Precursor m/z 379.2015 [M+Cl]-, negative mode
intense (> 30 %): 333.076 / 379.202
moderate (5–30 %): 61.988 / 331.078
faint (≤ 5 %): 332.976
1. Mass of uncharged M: 344.2325
2. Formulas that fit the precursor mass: C18H28N6O (-1.0 ppm), C20H31F3O (-1.7 ppm), C13H28F4N6 (+2.7 ppm); 9 CHNOPSFCl formulas within 5 ppm
3. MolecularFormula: C18H28N6O
4. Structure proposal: CC(NC(=O)NC1CC(C)(C)NC(C)(C)C1)c1nnc2ccccn12
5. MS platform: Orbitrap ID-X
6. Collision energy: NCE 15
